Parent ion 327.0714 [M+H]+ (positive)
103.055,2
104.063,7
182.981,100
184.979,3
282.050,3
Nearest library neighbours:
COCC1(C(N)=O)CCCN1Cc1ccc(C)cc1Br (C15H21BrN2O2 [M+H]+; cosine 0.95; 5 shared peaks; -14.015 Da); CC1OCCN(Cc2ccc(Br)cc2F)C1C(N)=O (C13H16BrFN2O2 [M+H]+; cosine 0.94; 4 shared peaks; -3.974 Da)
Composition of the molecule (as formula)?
C14H19BrN2O2
Canonical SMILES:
COC1CC(C(N)=O)N(Cc2ccc(C)cc2Br)C1
MS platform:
Bruker timsTOF Pro 2
Energy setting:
40 eV
